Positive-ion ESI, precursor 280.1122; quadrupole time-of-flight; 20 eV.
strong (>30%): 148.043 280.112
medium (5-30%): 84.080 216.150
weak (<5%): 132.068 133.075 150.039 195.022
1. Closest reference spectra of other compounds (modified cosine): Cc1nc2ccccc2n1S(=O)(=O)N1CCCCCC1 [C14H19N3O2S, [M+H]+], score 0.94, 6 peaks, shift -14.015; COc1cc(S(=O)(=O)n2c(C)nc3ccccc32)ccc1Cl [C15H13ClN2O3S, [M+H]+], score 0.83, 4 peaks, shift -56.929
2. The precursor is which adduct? [M+H]+
3. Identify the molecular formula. C13H17N3O2S
4. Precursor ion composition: C13H18N3O2S+
5. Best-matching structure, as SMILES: Cc1nc2ccccc2n1S(=O)(=O)N1CCCCC1
